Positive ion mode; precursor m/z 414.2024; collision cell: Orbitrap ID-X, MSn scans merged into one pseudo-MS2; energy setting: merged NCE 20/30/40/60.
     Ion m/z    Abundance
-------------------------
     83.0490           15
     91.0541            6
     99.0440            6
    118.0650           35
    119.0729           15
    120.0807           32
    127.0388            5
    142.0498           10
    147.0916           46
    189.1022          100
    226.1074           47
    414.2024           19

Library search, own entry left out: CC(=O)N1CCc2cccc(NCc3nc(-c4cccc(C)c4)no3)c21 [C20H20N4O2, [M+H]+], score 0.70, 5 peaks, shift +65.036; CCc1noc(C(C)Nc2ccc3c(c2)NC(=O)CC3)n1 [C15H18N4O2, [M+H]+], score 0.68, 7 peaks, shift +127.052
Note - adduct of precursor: [M+H]+
Formula: C22H27N3O5
Fragment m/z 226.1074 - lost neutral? C11H12N2O
Which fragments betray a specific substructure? 91.0541 = benzyl/tropylium
Class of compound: Organoheterocyclic compounds > Azaspirodecane derivatives
Detected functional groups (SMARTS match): amide; lactam; benzene ring; piperidine
Name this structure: 1-(1-ACETYL-2,3-DIHYDRO-1H-INDOL-5-YL)-4-{1,4-DIOXA-8-AZASPIRO[4.5]DECANE-8-CARBONYL}PYRROLIDIN-2-ONE
Molecular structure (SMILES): c1(N2CC(C(=O)N3CCC4(CC3)OCCO4)CC2=O)ccc2c(c1)CCN2C(C)=O
